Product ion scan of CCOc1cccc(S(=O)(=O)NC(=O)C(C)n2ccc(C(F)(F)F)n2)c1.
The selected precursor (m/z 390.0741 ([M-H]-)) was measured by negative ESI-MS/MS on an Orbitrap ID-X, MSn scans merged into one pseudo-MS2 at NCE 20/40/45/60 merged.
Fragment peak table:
41.998,35 CNO-
61.971,4 NOS-
65.014,4 C3HN2-
66.999,4
78.973,3 HNO2S-
79.981,4 H2NO2S-
87.005,19
107.038,18 C6H5NO-
134.025,18
135.017,100 C4H2F3N2-
136.077,3
171.000,11 C6H5NO3S-
197.987,12 C7H4NO4S-
200.039,37 C8H10NO3S-
361.035,3 C13H10F3N3O4S-
390.074,6 C15H15F3N3O4S-
